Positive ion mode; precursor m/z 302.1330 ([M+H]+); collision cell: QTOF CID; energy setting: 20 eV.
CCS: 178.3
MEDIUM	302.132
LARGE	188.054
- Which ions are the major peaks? 188.054 C11H10NS+
- Write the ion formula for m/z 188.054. C11H10NS+
- Which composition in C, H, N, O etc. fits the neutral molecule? C16H19N3OS
- Propose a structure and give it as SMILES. c1(-c2scnc2C)ccc(CN2CCC(C(N)=O)C2)cc1
